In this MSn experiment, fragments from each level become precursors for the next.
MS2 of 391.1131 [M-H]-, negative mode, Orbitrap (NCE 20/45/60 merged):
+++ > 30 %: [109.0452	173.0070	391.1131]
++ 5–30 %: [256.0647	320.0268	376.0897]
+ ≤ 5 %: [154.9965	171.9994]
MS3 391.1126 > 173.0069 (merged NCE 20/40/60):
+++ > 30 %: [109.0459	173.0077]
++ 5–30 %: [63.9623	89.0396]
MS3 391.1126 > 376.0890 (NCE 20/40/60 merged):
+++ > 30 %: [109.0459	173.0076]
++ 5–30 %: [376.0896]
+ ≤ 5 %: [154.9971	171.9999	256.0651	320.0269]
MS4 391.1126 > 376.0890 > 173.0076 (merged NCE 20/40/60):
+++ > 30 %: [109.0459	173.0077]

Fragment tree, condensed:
C19H20FN2O4S- -(CH3)-> C18H17FN2O4S- -(C11H11N2O2)-> C7H6FO2S-
Determine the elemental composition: C19H21FN2O4S
Give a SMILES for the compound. Cc1cc(F)ccc1S(=O)(=O)Nc1ccc2c(c1)N(C)C(=O)C(C)(C)CO2
